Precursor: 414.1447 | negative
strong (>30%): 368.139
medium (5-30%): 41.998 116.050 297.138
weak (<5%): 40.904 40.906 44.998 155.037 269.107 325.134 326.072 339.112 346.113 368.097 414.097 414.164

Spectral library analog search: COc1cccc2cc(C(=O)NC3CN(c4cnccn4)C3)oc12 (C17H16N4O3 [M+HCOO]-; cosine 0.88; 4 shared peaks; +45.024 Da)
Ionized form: [M+HCOO]-
What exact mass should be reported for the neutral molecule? 369.1477
Formula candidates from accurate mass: C23H19N3O2 (-3.3 ppm), C15H20FN5O5 (+4.5 ppm), C12H25Cl2N7O2 (+4.9 ppm); 37 CHNOPSFCl formulas within 5 ppm
Elemental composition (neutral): C23H19N3O2
Molecular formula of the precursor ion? C24H20N3O4-
Major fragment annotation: 368.139 C23H18N3O2-, 297.138 C21H17N2-, 116.050 C8H6N-, 41.998 CNO-
Class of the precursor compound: Indoles
SMILES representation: O=C1NC(=O)C(c2cn3c4c(cccc24)CCC3)C1c1c[nH]c2ccccc12
Compound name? Tivantinib
Which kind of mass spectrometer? Orbitrap ID-X
Energy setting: merged NCE 15/20/60
